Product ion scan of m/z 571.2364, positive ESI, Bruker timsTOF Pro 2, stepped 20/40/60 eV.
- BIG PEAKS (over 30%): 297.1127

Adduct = [2M+Na]+
Formula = C14H15FN4O
